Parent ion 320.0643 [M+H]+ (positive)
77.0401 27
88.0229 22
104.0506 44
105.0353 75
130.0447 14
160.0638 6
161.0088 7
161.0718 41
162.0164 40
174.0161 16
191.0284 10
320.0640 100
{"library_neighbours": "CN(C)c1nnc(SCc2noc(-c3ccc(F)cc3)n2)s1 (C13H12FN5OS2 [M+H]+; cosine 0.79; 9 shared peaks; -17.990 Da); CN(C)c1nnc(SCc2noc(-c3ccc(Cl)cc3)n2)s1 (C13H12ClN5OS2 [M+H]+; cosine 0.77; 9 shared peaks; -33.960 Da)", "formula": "C13H13N5OS2", "fragments": "162.0164 C4H8N3S2+, 161.0718 C9H9N2O+, 77.0401 C6H5+", "name": "N-ethyl-5-{[(5-phenyl-1,2,4-oxadiazol-3-yl)methyl]sulfanyl}-1,3,4-thiadiazol-2-amine", "smiles": "CCNc1nnc(SCc2noc(-c3ccccc3)n2)s1", "instrument": "Bruker timsTOF Pro 2", "collision_energy": "20/40/60 eV combined", "ccs": "171.9"}
